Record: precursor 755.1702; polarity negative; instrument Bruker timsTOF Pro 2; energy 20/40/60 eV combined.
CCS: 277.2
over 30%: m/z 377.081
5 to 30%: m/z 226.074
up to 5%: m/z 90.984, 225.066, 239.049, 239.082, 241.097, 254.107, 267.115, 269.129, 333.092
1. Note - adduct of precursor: [2M-H]-
2. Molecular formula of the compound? C17H18N2O6S
3. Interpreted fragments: 377.081 C17H17N2O6S-; 267.115 C16H15N2O2-; 239.049 C10H11N2O3S-
4. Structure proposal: Cc1oc(CNC(=O)c2cccc(N3CCCS3(=O)=O)c2)cc1C(=O)O
